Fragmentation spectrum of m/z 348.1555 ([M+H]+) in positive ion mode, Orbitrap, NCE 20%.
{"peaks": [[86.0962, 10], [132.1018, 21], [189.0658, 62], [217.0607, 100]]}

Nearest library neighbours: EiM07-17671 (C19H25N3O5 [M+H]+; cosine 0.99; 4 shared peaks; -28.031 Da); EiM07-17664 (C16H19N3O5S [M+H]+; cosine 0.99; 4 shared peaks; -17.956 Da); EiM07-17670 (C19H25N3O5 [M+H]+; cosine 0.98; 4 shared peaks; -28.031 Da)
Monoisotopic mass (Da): 347.1481
Which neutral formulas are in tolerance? C17H21N3O5 (+0.3 ppm), C15H23F2N3O2S (+0.9 ppm), C10H27ClN5O4P (-2.0 ppm), C12H21F4N3O4 (+4.0 ppm), C14H28ClF2NO2S (-4.4 ppm); 30 CHNOPSFCl formulas within 5 ppm
Candidate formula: C17H21N3O5
Exercise: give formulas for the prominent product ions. 217.0607 C11H9N2O3+, 189.0658 C10H9N2O2+, 132.1018 C6H14NO2+
List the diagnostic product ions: 86.0962 = leucine/isoleucine immonium
What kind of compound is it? Organic acids and derivatives / Carboxylic acids and derivatives
Proposed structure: CCC(C)C(NC(=O)C(C)n1c(=O)[nH]c2ccccc2c1=O)C(=O)O
Which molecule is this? EiM07-17663
